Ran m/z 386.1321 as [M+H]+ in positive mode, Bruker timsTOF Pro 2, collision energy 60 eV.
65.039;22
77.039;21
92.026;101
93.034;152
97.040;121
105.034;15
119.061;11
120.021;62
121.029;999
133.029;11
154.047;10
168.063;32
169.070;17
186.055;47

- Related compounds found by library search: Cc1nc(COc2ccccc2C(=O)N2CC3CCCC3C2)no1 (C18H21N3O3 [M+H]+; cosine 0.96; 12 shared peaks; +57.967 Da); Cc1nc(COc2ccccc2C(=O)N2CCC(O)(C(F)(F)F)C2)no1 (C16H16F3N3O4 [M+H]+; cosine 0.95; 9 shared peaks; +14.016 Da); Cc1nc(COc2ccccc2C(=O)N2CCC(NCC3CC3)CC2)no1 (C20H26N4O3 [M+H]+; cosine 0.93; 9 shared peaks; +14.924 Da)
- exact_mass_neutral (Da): 385.1238
- Possible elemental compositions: C20H17F2N3O3 (+2.7 ppm), C9H19F4N5O7 (+7.2 ppm), C11H25ClN7O2PS (+8.2 ppm), C12H25ClN5O5P (-8.7 ppm), C18H25ClNO4P (+10.0 ppm); 122 CHNOPSFCl formulas within 10 ppm
- Molecular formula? C20H17F2N3O3
- Degree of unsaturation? 13
- Structure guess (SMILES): Cc1nc(COc2ccccc2C(=O)N2CCCc3c(F)ccc(F)c32)no1
- Name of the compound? 5,8-difluoro-1-{2-[(5-methyl-1,2,4-oxadiazol-3-yl)methoxy]benzoyl}-1,2,3,4-tetrahydroquinoline
